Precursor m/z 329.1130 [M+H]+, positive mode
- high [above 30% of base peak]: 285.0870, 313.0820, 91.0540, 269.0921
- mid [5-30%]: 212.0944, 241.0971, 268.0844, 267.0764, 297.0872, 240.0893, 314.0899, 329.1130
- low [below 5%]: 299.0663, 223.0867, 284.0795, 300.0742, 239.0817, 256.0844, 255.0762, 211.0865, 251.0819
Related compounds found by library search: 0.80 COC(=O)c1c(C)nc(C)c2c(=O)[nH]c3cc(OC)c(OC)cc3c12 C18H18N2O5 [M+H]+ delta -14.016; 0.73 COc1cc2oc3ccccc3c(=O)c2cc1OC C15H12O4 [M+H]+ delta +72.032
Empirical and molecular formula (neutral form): C17H16N2O5
How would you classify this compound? Diazanaphthalenes / Naphthyridines
Elucidated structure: COc1cc2nc(O)c3c(C)nc(C)c(C(=O)O)c3c2cc1OC
Instrument: Orbitrap ID-X
Collision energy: 60% (normalized)
